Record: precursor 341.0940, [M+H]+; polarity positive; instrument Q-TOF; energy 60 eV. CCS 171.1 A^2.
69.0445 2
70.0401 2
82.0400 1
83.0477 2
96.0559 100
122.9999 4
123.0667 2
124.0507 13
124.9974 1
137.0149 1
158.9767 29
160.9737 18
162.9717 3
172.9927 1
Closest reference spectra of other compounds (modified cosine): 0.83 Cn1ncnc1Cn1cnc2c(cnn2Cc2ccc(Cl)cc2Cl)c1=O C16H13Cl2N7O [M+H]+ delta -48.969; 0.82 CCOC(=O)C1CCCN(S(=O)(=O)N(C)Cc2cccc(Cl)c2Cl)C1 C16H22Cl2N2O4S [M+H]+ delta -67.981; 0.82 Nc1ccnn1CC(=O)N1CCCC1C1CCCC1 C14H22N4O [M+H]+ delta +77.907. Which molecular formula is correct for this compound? C15H18Cl2N4O. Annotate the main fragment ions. 124.0507 C5H6N3O+, 96.0559 C4H6N3+. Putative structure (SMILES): CC(C)(CNC(=O)CCc1nnc[nH]1)c1ccc(Cl)c(Cl)c1.
